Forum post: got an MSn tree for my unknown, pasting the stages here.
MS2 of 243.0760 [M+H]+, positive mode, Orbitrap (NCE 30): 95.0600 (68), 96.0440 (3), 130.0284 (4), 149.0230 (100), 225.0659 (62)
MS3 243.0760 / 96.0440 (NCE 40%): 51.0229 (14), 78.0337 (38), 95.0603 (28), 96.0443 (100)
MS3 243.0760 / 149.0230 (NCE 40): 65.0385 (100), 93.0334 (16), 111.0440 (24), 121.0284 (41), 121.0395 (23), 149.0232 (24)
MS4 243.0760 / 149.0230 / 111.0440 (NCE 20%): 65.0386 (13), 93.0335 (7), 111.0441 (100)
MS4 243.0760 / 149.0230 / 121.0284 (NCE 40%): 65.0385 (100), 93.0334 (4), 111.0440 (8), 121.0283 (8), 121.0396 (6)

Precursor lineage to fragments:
C13H11N2O3+, minus C5H6N2 gives C8H5O3+, minus CO gives C7H5O2+
Q: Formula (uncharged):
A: C13H10N2O3
Q: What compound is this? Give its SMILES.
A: c1ccc(C(=O)O)c(C(=O)Nc2ccccn2)c1
Q: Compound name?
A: 2-[(pyridin-2-yl)carbamoyl]benzoic acid
